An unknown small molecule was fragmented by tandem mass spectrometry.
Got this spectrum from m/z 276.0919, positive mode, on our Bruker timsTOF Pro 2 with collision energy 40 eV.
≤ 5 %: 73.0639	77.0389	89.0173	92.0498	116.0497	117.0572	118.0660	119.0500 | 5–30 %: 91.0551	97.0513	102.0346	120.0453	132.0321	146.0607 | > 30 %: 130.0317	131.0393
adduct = [M+H]+
neutral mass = 275.0841
precursor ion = C12H14N5OS+
fragments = 146.0607 C9H8NO+, 131.0393 C3H7N4S+, 91.0551 C7H7+
diagnostic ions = 77.0389 = phenyl
formula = C12H13N5OS
rdbe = 9
groups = aniline nitrogen; nitrile; thioether; benzene ring
smiles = Cn1c(N)nnc1SCCOc1ccccc1C#N
